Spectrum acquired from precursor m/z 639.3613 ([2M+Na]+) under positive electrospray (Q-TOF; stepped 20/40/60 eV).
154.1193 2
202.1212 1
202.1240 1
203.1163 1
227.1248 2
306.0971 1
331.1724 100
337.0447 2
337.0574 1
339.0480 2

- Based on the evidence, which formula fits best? C15H24N4O3
- Which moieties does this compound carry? amide, piperidine, pyrimidine
- Molecular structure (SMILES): C1CC(CCC(C)C)CCN1C(=O)c1[nH]c(=O)[nH]c(=O)c1N
